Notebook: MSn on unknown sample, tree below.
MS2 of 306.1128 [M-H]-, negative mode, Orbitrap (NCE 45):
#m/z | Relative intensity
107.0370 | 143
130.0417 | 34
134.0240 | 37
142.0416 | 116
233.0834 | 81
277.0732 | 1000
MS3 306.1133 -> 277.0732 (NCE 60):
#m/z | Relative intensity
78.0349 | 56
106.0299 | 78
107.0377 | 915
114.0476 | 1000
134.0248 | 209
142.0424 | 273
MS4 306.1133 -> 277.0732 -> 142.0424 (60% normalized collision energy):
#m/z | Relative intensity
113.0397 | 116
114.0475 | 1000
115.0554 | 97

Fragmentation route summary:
C19H16NO3- -(C2H5)-> C17H11NO3- -(C7H5NO2)-> C10H6O-
FORMULA: C19H17NO3
SMILES: CCOc1ccc(NC(=O)c2cc3ccccc3cc2O)cc1
